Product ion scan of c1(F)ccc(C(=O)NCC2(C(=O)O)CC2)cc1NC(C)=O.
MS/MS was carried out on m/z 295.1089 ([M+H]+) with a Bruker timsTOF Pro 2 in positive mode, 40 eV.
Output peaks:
MINOR (<5%)	90.0346, 124.0564 [C7H7FN+], 139.0195, 160.0412
INTERMEDIATE (5-30%)	138.0358 [C7H5FNO+], 152.0512 [C8H7FNO+]
DOMINANT (>30%)	110.0407 [C6H5FN+], 180.0464 [C9H7FNO2+]
CCS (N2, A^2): 167.9
